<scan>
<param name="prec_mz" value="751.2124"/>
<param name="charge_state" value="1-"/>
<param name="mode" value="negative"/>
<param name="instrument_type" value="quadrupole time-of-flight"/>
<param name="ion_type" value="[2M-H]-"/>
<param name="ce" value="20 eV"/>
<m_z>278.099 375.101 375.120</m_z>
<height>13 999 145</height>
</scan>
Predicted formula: C18H20N2O5S. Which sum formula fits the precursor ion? C36H39N4O10S2-.
